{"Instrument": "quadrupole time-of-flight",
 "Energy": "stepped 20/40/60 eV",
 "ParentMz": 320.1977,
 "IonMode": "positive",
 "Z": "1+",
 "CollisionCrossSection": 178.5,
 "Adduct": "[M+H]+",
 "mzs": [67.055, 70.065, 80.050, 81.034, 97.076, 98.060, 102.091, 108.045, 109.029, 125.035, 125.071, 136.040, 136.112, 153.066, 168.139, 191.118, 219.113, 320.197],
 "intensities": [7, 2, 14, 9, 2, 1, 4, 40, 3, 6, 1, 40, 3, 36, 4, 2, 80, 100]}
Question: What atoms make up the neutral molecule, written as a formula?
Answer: C17H25N3O3
Question: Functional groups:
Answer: amide; methoxy; tertiary amine; pyrrolidine
Question: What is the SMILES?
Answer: COC1CCN(C2CCCC2NC(=O)c2ocnc2C2CC2)C1
